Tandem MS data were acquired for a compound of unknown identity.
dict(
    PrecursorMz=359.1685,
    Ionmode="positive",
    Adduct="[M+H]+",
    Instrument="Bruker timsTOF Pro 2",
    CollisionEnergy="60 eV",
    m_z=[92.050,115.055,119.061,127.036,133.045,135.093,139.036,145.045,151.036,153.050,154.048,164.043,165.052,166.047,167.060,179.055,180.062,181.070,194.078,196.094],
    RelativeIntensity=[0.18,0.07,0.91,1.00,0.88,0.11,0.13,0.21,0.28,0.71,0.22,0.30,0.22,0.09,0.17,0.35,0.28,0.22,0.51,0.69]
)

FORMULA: C19H20F2N4O
SMILES: O=C(NC1CCN(C)C1c1ccc(F)c(F)c1)c1ccnc(C2CC2)n1
NAME: 2-cyclopropyl-N-[2-(3,4-difluorophenyl)-1-methylpyrrolidin-3-yl]pyrimidine-4-carboxamide
